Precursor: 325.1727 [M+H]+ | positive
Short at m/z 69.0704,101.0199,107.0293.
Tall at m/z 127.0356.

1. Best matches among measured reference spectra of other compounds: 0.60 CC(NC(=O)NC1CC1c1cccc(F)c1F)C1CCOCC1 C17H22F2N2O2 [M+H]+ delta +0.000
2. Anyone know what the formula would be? C17H22F2N2O2
3. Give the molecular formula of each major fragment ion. 127.0356 C7H5F2+
4. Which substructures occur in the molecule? amide; benzene ring; aryl fluoride
5. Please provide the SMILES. CCC(=O)NCC(=O)N(Cc1cc(F)ccc1F)C1CCCC1
6. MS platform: Bruker timsTOF Pro 2
7. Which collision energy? 60 eV
8. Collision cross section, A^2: 175.1
